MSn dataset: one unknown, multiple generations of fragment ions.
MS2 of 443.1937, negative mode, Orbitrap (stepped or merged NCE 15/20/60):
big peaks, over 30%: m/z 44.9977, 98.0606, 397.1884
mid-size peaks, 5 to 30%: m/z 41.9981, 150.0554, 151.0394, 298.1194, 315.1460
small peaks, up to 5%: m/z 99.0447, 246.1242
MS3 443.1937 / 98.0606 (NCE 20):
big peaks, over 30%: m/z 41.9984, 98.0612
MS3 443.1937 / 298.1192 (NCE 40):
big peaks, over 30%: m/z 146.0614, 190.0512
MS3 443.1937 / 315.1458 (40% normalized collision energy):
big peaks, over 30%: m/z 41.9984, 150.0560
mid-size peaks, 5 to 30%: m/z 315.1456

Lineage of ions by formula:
C22H27N4O6-, minus C17H19N3O5 gives C5H8NO-
C22H27N4O6-, minus C6H11NO3 gives C16H16N3O3-
C22H27N4O6-, minus C6H8O3 gives C16H19N4O3-
Which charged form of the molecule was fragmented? [M+HCOO]-. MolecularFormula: C21H26N4O4. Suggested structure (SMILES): COc1cccc(C(=O)NCC(=O)N2CCCCC2c2nnc(C3CCC3)o2)c1.
